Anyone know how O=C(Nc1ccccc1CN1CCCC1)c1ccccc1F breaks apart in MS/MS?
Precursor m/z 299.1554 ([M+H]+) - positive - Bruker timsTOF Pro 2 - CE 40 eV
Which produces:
M/Z, I(rel)
132.045, 100
123.025, 34
228.082, 5
104.050, 2
72.081, 2
CCS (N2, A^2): 166.9
